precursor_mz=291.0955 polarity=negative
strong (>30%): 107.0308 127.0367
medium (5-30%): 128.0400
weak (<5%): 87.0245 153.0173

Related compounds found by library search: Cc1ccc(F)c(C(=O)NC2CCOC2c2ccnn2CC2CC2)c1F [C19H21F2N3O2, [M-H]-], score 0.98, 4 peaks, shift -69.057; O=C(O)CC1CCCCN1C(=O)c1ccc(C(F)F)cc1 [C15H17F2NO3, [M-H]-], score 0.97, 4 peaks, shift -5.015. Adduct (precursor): [M-H]-. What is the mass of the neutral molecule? 292.1023. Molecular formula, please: C15H14F2N2O2. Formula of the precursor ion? C15H13F2N2O2-. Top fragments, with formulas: 127.0367 C7H5F2-; 107.0308 C7H4F-; 87.0245 C7H3-. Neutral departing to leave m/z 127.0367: C8H8N2O2. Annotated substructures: amide; benzene ring; pyridine; aryl fluoride. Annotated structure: Cc1cc(=O)n(C)cc1NC(=O)Cc1cc(F)ccc1F. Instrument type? Bruker timsTOF Pro 2. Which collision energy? 40 eV. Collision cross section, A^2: 168.5.
